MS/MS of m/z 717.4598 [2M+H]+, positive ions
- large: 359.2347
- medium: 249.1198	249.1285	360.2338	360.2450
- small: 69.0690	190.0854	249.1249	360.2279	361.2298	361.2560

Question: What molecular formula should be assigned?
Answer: C21H30N2O3
Question: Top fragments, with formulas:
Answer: 359.2347 C21H31N2O3+; 249.1249 C13H17N2O3+
Question: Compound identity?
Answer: N-cyclooctyl-N-methyl-2-[4-(2-oxopyrrolidin-1-yl)phenoxy]acetamide
Question: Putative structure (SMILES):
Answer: C1CCCC(N(C)C(=O)COc2ccc(N3CCCC3=O)cc2)CCC1
Question: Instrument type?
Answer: Bruker timsTOF Pro 2
Question: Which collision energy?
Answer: 40 eV
Question: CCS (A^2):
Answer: 267.7
